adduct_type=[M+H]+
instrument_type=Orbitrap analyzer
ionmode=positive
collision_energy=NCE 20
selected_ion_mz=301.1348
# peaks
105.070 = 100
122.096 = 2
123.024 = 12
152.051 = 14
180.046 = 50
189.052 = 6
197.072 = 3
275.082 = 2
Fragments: 180.046 C9H7FNO2+; 152.051 C8H7FNO+; 105.070 C8H9+
Formula: C17H17FN2O2
Smiles: O=C(NCC(=O)NC(C)c1ccccc1)c1cccc(F)c1
